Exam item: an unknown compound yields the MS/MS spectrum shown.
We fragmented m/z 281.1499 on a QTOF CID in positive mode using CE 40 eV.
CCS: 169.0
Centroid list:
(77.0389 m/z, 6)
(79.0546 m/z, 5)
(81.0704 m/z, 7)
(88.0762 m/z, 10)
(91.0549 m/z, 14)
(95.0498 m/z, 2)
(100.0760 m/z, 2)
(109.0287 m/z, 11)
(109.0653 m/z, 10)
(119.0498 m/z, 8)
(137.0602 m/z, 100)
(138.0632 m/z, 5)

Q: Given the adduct [M+H]+, what is the neutral mass? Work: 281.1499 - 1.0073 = 280.1426 Da.
Within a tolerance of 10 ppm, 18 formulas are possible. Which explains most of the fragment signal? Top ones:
C14H20N2O4 +1.1 ppm, 97%
C12H22F2N2OS +1.9 ppm, 23%
C8H21N6O3P +4.8 ppm, 23%
C15H21FN2S +6.0 ppm, 20%
C12H17FN6O -7.7 ppm, 36%
Going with C14H20N2O4 here - most fragments fit it, +1.1 ppm off, RDBE 6.
Fragment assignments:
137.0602 C8H9O2+, loss of C6H12N2O2
119.0498 C8H7O+, loss of C6H14N2O3
109.0653 C7H9O+, loss of C7H12N2O3
109.0287 C6H5O2+, loss of C8H16N2O2
91.0549 C7H7+, loss of C7H14N2O4
88.0762 C4H10NO+, loss of C10H11NO3
81.0704 C6H9+, loss of C8H12N2O4
79.0546 C6H7+, loss of C8H14N2O4
77.0389 C6H5+, loss of C8H16N2O4
Identified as O=C(NCC(=O)N1CCOCC1)c1occc1C(C)C (molecular formula C14H20N2O4).
